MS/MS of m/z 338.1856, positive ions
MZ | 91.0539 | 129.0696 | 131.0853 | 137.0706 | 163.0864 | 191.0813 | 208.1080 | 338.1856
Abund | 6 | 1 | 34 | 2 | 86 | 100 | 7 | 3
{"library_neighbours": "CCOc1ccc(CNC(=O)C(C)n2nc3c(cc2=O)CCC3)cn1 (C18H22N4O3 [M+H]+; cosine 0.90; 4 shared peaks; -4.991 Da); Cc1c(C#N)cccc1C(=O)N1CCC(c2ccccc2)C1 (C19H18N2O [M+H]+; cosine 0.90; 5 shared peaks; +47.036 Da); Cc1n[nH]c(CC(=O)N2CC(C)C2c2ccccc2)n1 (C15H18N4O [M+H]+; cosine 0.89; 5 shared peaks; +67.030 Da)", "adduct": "[M+H]+", "candidate_formulas": "C15H23F4N3O (+1.8 ppm), C20H23N3O2 (-2.1 ppm), C13H20FN9O (+2.5 ppm); 16 CHNOPSFCl formulas within 5 ppm", "formula": "C20H23N3O2", "precursor_ion": "C20H24N3O2+", "diagnostic_ions": "91.0539 = benzyl/tropylium", "smiles": "CC(C(=O)NC1CCCc2ccccc21)n1nc2c(cc1=O)CCC2", "instrument": "Orbitrap ID-X", "collision_energy": "stepped or merged NCE 15/20/60"}
